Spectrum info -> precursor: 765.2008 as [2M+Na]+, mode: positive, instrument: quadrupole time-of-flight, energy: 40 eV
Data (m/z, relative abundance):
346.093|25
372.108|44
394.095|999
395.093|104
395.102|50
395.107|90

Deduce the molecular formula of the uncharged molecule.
C17H17N5O3S
Q: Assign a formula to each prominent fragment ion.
394.095 C17H17N5NaO3S+
Rings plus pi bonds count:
12
